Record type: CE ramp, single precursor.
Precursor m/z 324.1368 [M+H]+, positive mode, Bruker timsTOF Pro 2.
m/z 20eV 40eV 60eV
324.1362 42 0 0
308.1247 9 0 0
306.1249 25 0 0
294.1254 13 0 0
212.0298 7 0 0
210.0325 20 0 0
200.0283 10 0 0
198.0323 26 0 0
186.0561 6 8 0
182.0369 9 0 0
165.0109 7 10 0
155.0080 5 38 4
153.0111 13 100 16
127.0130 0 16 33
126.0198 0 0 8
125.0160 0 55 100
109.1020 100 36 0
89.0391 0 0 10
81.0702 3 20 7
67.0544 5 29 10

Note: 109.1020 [C8H13+] is the top peak at low CE, replaced by 125.0160 [C7H6Cl+] once the energy is high.
fragments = 306.1249 C17H21ClNO2+, 294.1254 C16H21ClNO2+, 210.0325 C10H9ClNO2+, 198.0323 C9H9ClNO2+, 153.0111 C8H6ClO+, 125.0160 C7H6Cl+, 109.1020 C8H13+, 81.0702 C6H9+
formula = C17H22ClNO3
smiles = CC1CC(CCNC(=O)C2COc3ccc(Cl)cc32)CCO1
